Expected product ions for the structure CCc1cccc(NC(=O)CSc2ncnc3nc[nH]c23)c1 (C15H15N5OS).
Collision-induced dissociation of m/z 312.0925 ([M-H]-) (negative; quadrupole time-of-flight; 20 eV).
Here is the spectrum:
|mass|intensity|
|:---|:---|
|312.0932|1.00|
|238.1101|1.00|
|191.0035|0.83|
|165.0245|0.07|
|151.0087|0.05|
|150.0006|0.02|
|117.0213|0.02|
CCS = 173.6
